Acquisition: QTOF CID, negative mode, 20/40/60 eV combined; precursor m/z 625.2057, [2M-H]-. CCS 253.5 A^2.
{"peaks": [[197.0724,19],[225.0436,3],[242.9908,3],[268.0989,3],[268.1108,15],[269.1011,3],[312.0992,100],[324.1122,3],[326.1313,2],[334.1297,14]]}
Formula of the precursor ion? C32H29N6O8-. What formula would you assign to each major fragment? 312.0992 C16H14N3O4-, 268.1108 C15H14N3O2-, 197.0724 C12H9N2O-. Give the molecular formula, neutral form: C16H15N3O4. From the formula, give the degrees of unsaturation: 11. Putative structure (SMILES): CC(NC(=O)c1ccc(NC(=O)c2ccccn2)cc1)C(=O)O. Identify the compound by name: 2-{[4-(pyridine-2-amido)phenyl]formamido}propanoic acid.
